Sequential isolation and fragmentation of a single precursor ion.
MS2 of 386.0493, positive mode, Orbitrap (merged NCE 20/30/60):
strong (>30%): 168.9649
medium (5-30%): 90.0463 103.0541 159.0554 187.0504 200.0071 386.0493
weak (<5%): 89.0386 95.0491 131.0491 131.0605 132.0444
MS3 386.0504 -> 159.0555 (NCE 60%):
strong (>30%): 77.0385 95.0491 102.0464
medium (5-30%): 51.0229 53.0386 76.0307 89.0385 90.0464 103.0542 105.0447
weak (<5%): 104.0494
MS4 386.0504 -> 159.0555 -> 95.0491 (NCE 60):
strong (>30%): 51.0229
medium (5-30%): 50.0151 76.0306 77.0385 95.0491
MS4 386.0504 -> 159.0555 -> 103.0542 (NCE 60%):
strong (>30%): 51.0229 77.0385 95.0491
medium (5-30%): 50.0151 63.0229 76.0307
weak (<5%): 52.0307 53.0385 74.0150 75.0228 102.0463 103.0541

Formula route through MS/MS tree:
C18H17BrN3O2+ -(C9H10BrNO)-> C9H7N2O+ -(CN2O)-> C8H7+
Ion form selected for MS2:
[M+H]+
Top-ranked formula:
C18H16BrN3O2
Deduced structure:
CN(Cc1ccccc1Br)C(=O)Cc1n[nH]c(=O)c2ccccc12
